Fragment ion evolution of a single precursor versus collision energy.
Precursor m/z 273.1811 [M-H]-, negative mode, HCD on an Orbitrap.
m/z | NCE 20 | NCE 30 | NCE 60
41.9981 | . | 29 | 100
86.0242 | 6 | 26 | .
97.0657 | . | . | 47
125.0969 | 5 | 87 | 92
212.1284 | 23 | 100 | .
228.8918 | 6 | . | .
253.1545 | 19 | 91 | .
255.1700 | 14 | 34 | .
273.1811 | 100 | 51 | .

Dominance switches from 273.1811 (C13H25N2O4-) to 41.9981 (CNO-) across the collision energy range.
Elemental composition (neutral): C13H26N2O4. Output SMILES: O=C(CCCCCCCC(=O)NCCO)NCCO. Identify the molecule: Adelmidrol.
